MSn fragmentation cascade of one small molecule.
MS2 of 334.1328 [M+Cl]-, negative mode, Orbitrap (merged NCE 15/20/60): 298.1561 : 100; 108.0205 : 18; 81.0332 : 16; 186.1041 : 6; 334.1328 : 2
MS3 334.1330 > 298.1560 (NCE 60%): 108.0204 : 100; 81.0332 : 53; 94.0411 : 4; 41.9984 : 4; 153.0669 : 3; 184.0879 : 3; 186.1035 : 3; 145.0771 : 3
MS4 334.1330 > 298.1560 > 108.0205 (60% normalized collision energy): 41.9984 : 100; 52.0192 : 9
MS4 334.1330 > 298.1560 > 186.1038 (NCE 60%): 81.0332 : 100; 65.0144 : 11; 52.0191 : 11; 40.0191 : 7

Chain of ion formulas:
C17H21ClN3O2- -(ClH)-> C17H20N3O2- -(C13H18O)-> C4H2N3O-
C17H21ClN3O2- -(ClH)-> C17H20N3O2- -(C6H8O2)-> C11H12N3-
formula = C17H21N3O2
smiles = c1c(C)cccc1Cn1nccc1NC(=O)C1CCOCC1
